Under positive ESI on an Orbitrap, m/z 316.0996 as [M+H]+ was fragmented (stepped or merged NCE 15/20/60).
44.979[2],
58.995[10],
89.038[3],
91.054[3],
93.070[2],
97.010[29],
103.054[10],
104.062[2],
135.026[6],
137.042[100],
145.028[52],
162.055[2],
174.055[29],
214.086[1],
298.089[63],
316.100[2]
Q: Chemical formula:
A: C17H17NO3S
Q: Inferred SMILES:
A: CC(O)(CNC(=O)c1cc2ccccc2o1)Cc1ccsc1
